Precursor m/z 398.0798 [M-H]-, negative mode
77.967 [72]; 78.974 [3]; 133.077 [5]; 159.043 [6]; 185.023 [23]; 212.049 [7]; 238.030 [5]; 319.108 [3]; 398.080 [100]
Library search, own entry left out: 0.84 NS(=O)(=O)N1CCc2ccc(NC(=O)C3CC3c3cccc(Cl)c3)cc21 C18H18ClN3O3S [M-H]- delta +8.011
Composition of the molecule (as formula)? C17H16F3N3O3S
Annotate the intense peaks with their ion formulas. 212.049 C8H10N3O2S-; 185.023 C9H4F3O-; 159.043 C8H6F3-; 133.077 C8H9N2-; 77.967 NO2S-
Q: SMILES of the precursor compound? C(=O)(Cc1cccc(C(F)(F)F)c1)Nc1ccc2c(c1)N(S(N)(=O)=O)CC2
Which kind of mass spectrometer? Bruker timsTOF Pro 2
CE: 20/40/60 eV combined
Collision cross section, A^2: 182.4
